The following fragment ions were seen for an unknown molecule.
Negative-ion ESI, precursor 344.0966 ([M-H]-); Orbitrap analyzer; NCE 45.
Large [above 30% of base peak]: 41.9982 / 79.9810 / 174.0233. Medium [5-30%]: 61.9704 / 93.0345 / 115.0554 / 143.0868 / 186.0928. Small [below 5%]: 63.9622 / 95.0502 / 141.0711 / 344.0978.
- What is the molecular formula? C18H19NO4S
- Predicted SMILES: c1(C)cc(S(=O)(=O)NC(=O)C2CC23CCc2ccccc23)c(C)o1
